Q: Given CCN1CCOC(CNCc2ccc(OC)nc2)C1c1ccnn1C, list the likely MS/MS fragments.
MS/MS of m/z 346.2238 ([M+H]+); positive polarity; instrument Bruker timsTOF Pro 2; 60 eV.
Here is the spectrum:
{94.0657  26, 96.0687  10, 108.0452  33, 114.0919  9, 122.0604  100, 123.0677  24, 125.0716  39, 151.0870  10}
CCS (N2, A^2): 180.8
